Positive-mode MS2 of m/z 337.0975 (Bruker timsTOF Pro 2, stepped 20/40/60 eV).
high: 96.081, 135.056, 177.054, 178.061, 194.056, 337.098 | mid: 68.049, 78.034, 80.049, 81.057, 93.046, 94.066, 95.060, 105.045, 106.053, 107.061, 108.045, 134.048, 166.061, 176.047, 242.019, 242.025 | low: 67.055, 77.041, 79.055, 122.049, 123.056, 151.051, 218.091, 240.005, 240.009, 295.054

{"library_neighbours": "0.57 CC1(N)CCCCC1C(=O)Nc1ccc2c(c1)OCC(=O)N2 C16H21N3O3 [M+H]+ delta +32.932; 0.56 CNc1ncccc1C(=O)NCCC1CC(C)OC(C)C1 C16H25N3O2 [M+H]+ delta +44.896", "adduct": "[M+H]+", "formula": "C14H16N4O4S", "precursor_ion": "C14H17N4O4S+", "smiles": "C=CCN(CC=C)S(=O)(=O)c1cnc2c(c1)c(=O)[nH]c(=O)n2C"}
